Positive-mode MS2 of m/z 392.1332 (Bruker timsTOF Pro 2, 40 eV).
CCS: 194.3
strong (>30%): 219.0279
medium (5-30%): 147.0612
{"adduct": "[M+H]+", "formula": "C20H22FNO4S", "smiles": "Cc1sc(C(=O)N(CCC(=O)O)C2CCOCC2)cc1-c1ccc(F)cc1"}
